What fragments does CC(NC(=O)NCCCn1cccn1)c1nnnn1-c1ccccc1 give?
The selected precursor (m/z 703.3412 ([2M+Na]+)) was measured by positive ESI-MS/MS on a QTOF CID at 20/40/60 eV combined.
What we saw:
mass & abundance & Ion \\
148.0839 & 2 & C6H11N3Na+ \\
174.0643 & 5 & C7H9N3NaO+ \\
217.1070 & 20 & C9H14N4NaO+ \\
363.1664 & 100 & C16H20N8NaO+ \\
